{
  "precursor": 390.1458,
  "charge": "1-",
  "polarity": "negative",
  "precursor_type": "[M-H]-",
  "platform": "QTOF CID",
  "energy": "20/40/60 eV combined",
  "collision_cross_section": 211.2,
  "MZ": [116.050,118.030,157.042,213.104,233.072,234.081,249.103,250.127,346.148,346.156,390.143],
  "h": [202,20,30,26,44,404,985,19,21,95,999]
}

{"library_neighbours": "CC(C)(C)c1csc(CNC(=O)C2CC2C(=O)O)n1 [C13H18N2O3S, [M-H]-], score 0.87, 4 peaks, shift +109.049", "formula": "C22H21N3O4", "fragments": "249.103 C16H13N2O-", "rdbe": "14", "smiles": "COc1ccc(-c2nn(-c3ccccc3)cc2C(=O)N2CCC(C(=O)O)C2)cc1"}
